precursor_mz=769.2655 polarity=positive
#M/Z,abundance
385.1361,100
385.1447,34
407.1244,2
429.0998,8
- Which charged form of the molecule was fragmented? [2M+H]+
- Provide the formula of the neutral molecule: C18H19F3N2O4
- Calculate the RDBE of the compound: 9
- MS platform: Bruker timsTOF Pro 2
- Collision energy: 20 eV
